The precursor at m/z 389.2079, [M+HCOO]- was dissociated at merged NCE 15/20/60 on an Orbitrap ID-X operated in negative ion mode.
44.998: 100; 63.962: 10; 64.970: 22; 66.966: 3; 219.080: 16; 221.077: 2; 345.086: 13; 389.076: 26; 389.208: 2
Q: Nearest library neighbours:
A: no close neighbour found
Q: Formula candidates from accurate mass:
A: C10H26F2N8O3 (+0.3 ppm), C20H28N2O3 (-0.9 ppm), C12H30ClFN6O2 (-1.7 ppm), C20H31ClF2 (+4.2 ppm); 15 CHNOPSFCl formulas within 5 ppm
Q: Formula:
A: C20H28N2O3
Q: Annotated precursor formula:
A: C21H29N2O5-
Q: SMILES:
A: Cc1c(C(NC(=O)NC2CCC(O)CC2)C(C)C)oc2ccccc12
